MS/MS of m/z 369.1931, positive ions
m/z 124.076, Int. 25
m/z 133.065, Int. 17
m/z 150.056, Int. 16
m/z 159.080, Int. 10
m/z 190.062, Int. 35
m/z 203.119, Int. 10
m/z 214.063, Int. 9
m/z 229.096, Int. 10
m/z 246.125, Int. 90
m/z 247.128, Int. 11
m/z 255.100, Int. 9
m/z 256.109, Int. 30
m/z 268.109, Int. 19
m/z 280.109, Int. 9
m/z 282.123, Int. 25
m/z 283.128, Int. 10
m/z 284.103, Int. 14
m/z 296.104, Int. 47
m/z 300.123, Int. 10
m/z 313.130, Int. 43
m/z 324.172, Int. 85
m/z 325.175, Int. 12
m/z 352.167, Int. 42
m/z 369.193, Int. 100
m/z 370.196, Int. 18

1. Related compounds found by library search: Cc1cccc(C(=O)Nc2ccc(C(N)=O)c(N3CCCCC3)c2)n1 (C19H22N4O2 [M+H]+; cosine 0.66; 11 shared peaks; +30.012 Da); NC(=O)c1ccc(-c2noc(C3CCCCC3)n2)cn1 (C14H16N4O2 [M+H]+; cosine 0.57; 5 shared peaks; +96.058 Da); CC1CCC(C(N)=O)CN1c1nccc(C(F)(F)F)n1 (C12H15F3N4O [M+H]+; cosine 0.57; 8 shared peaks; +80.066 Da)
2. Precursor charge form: [M+H]+
3. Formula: C20H24N4O3
4. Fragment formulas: 352.167 C20H22N3O3+, 324.172 C19H22N3O2+, 313.130 C16H17N4O3+, 296.104 C16H14N3O3+, 246.125 C13H16N3O2+
5. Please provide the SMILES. C1CC1Cc1nc(C(=O)Nc2ccc(C(N)=O)c(N3CCCCC3)c2)co1
6. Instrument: Bruker timsTOF Pro 2
7. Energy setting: 40 eV
8. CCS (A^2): 202.3
